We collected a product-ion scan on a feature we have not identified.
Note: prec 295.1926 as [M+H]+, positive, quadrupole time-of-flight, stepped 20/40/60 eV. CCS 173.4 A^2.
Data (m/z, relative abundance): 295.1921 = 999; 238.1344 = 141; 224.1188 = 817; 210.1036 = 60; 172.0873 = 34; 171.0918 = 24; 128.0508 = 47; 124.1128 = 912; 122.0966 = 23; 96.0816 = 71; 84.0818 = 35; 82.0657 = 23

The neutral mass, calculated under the [M+H]+ assumption, is 295.1926 - 1.0073 = 294.1853 Da.
Within 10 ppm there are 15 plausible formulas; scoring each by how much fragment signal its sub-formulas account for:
C15H23FN4O -0.9 ppm, 49%
C18H22N4 +3.0 ppm, 96%
C17H27ClN2 -3.2 ppm, 47%
C8H20F2N10 +4.3 ppm, 96%
C10H26N6O2S +5.2 ppm, 91%
Candidate C18H22N4 preferred (+3.0 ppm, RDBE 10); candidates such as C8H20F2N10 achieve the same coverage only with more heteroatom kinds.
Given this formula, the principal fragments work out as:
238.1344 C15H16N3+, loss of C3H7N
224.1188 C14H14N3+, loss of C4H9N
210.1036 C13H12N3+, loss of C5H11N
172.0873 C10H10N3+, loss of C8H13N
124.1128 C8H14N+, loss of C10H9N3
96.0816 C6H10N+, loss of C12H13N3
84.0818 C5H10N+, loss of C13H13N3; tetrahydropyridinium (piperidine type)
Putative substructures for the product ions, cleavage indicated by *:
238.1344 *CCC(CC*)Nc1cc(-c2ccccc2)ncn1
172.0873 *Nc1cc(-c2ccccc2)ncn1
124.1128 *C1CCN(C2CC2)CC1
The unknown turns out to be N-(1-cyclopropylpiperidin-4-yl)-6-phenylpyrimidin-4-amine; its formula is C18H22N4 and its SMILES is c1ccc(-c2cc(NC3CCN(C4CC4)CC3)ncn2)cc1.
